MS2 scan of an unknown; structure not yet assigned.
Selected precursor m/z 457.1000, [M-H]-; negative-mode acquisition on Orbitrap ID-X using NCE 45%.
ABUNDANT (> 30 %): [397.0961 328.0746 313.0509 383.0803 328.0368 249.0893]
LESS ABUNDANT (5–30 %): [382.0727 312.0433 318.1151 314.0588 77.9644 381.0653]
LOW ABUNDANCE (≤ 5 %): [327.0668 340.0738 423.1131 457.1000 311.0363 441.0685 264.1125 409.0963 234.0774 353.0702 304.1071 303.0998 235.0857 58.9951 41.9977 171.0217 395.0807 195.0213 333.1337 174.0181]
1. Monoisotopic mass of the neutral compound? 458.1082
2. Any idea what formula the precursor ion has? C21H21N4O4S2-
3. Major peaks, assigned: 397.0961 C19H17N4O4S-, 383.0803 C18H15N4O4S-, 381.0653 C18H13N4O4S-, 328.0746 C16H14N3O3S-, 312.0433 C15H10N3O3S-
4. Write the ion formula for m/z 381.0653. C18H13N4O4S-
5. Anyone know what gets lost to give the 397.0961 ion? C2H4S
6. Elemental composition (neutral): C21H22N4O4S2
7. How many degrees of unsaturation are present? 13
8. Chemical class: Quinolines and derivatives / Quinoline carboxamides
9. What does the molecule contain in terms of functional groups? amide; methoxy; aniline nitrogen; sulfonamide; thioether; benzene ring; pyridine
10. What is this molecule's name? 4-{[8-METHOXY-2-(THIOMORPHOLINE-4-CARBONYL)QUINOLIN-4-YL]AMINO}BENZENE-1-SULFONAMIDE
11. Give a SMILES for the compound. COc1cccc2c(Nc3ccc(S(N)(=O)=O)cc3)cc(C(=O)N3CCSCC3)nc12
